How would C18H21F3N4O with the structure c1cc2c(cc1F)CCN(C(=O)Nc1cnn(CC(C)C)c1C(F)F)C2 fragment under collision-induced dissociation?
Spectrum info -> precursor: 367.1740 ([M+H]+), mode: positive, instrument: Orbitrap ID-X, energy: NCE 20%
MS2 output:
347.1672 100
327.1614 22
216.0944 17
367.1732 15
152.0870 10
291.1054 8
135.0604 7
150.0712 6
